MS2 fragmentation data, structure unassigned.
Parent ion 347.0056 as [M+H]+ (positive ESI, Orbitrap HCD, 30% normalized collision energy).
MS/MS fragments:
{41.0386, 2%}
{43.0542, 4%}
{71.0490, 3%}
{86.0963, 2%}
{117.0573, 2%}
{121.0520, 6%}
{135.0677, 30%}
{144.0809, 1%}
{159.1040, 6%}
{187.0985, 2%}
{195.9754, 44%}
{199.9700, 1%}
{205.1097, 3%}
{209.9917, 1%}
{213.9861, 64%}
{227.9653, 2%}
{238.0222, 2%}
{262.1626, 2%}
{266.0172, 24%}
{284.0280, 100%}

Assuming [M+H]+, subtracting the adduct gives 347.0056 - 1.0073 = 345.9983 Da for the neutral.
Allowing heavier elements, C12H15BrN2O3S fits at -1.0 ppm (RDBE 6).
Observed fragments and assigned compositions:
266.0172 C12H13BrNO+, loss of H3NO2S
195.9754 C8H7BrN+, loss of C4H9NO3S
159.1040 C11H13N+, loss of CH3BrNO3S
43.0542 C3H7+, loss of C9H9BrN2O3S
Fragment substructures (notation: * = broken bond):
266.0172 *c1cc2c(cc1Br)CCN2C(=O)C(C)C
195.9754 *c1cc2c(cc1Br)CCN2*
Verdict: CC(C)C(=O)N1CCc2cc(Br)c(S(N)(=O)=O)cc21 (formula C12H15BrN2O3S).
